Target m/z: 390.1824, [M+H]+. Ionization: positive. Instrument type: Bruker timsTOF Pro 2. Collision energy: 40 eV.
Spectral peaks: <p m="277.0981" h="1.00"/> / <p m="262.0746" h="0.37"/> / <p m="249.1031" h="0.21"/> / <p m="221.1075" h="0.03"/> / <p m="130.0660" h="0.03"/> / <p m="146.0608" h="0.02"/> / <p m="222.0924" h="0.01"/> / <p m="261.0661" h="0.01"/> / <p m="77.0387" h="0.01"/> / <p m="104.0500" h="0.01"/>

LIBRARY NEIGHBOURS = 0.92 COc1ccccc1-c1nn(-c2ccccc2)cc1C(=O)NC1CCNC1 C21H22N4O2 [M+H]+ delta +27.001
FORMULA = C23H23N3O3
PRECURSOR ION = C23H24N3O3+
GROUPS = amide, alcohol, methoxy, benzene ring, pyrazole
SMILES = COc1ccccc1-c1nn(-c2ccccc2)cc1C(=O)N1CC(O)(C2CC2)C1
